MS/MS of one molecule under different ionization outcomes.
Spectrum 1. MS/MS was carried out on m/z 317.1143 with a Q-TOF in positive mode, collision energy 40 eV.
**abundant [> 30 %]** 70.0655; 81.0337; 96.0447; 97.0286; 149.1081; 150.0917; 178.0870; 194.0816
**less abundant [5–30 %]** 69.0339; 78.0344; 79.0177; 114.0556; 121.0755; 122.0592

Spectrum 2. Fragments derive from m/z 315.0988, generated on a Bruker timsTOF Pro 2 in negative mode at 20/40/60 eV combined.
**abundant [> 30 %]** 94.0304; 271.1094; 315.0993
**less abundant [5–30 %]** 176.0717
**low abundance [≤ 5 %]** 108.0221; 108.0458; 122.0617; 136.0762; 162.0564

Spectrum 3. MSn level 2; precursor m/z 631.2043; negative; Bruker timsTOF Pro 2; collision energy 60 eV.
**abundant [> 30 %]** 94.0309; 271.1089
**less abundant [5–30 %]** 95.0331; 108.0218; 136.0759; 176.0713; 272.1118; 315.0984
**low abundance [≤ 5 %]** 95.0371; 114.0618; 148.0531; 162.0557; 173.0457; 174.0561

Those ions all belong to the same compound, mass 316.1070 from 317.1143 as [M+H]+; 316.1061 from 315.0988 as [M-H]-; 316.1058 from 631.2043 as [2M-H]-.
FORMULA	C16H16N2O5
FRAGMENTS	from the [M-H]- precursor, 271.1094 C15H15N2O3-, 176.0717 C10H10NO2-, 94.0304 C5H4NO-
SMILES	C(=O)(c1ccc(Cn2ccccc2=O)o1)N1CCCC1C(=O)O
